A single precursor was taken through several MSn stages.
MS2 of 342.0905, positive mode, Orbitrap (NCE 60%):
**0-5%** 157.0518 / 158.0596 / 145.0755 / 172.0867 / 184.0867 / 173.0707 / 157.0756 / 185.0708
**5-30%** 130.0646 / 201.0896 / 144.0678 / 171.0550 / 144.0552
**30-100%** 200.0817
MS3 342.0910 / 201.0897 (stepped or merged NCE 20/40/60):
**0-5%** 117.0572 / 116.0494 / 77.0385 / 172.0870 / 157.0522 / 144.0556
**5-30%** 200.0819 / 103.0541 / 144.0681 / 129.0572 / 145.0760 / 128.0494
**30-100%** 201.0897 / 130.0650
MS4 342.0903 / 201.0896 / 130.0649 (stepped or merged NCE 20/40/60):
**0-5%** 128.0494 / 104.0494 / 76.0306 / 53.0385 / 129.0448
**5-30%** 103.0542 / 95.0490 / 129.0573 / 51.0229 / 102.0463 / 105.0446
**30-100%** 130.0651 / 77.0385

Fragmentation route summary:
C17H16N3O3S+, minus C6H5O2S gives C11H11N3O+
1. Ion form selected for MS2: [M+H]+
2. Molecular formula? C17H15N3O3S
3. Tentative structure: Cn1nc(-c2ccccc2NS(=O)(=O)c2ccccc2)ccc1=O
